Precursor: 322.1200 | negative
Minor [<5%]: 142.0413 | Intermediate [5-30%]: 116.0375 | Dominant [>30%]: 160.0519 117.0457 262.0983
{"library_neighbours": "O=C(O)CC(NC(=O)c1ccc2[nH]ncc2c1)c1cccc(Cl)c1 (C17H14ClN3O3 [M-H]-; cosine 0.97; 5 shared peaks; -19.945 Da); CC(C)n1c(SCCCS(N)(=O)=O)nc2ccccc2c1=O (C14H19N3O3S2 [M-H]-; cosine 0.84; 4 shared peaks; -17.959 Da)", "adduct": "[M-H]-", "formula": "C18H17N3O3", "smiles": "Cc1ccccc1C(CC(=O)O)NC(=O)c1ccc2[nH]ncc2c1", "instrument": "Bruker timsTOF Pro 2", "collision_energy": "40 eV", "ccs": "186.3"}
